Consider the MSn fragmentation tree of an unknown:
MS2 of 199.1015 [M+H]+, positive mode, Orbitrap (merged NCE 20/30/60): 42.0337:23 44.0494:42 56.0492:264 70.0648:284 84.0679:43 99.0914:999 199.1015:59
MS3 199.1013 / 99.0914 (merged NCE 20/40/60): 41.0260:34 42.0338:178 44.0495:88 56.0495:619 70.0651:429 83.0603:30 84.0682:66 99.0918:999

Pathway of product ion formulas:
C8H15N4S+, minus C3H4N2S gives C5H11N2+
formula	C8H14N4S
smiles	Cc1nnc(CN2CCNCC2)s1
name	1-[(5-METHYL-1,3,4-THIADIAZOL-2-YL)METHYL]PIPERAZINE
